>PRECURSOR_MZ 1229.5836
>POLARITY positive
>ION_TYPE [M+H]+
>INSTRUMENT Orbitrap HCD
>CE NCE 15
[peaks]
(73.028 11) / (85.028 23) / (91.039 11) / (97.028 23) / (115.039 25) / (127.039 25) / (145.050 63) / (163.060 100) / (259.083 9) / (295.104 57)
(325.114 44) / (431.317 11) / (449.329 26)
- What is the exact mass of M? 1228.5724
- Fragment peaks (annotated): 295.104 C11H19O9+, 163.060 C6H11O5+, 145.050 C6H9O4+
- Determine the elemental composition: C56H92O29
- Predicted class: Steroidal glycosides
- Biosynthetic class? Terpenoids / Steroids / Spirostane steroids
- Candidate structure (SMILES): CC1CCC2(OC1)OC1C(O)C3C4CCC5CC(OC6OC(CO)C(OC7OC(CO)C(O)C(OC8OCC(O)C(O)C8O)C7OC7OC(CO)C(O)C(OC8OC(CO)C(O)C(O)C8O)C7O)C(O)C6O)C(O)CC5(C)C4CCC3(C)C1C2C
- What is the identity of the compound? Digitonin
